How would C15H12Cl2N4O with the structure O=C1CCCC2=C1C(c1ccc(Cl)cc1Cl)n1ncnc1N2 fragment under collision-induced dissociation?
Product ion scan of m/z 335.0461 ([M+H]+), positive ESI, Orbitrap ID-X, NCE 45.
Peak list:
70.040:4 85.051:3 158.976:9 171.067:4 172.074:8 181.065:3 189.077:22 208.992:4 215.026:17 216.034:4 230.037:10 244.053:10 255.032:4 257.051:2 263.093:8 264.101:8 293.036:11 297.054:11 299.070:100 335.046:14
